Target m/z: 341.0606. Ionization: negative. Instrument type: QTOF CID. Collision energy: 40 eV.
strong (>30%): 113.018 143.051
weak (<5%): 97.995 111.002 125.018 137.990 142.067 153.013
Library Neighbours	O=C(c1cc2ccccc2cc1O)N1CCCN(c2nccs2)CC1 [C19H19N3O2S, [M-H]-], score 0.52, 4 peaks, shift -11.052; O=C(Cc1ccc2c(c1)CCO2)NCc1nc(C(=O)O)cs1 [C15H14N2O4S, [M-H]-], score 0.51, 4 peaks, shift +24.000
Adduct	[M-H]-
Neutral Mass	342.0674
Candidate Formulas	C17H14N2O4S (+1.3 ppm), C8H18Cl2F2N4O4 (+1.6 ppm), C15H16F2N2OS2 (+1.9 ppm), C15H19O5PS (-3.5 ppm); 109 CHNOPSFCl formulas within 10 ppm
Formula	C17H14N2O4S
Fragments	143.051 C10H7O-, 113.018 C4H5N2S-, 111.002 C4H3N2S-
Smiles	O=C(COc1cccc2ccccc12)NCc1nc(C(=O)O)cs1
Name	2-{[2-(naphthalen-1-yloxy)acetamido]methyl}-1,3-thiazole-4-carboxylic acid
